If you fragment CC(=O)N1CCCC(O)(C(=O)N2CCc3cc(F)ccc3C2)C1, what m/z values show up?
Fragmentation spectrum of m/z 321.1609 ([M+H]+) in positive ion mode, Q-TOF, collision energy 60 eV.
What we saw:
strong (>30%): 160.057 152.088 110.061 100.076
medium (5-30%): 135.062 133.046 123.062 82.066
Collision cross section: 172.6
